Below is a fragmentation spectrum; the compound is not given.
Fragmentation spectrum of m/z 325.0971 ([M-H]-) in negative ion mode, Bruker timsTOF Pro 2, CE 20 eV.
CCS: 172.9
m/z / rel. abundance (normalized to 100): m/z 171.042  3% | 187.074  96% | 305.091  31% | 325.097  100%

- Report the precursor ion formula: C16H13F4N2O-
- Which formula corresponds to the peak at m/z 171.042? C9H6F3-
- Identify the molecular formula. C16H14F4N2O
- What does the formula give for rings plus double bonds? 9
- Groups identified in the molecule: amide, benzene ring, pyridine, trifluoromethyl, aryl fluoride
- What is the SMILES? CCC(C(=O)Nc1ccncc1F)c1cccc(C(F)(F)F)c1
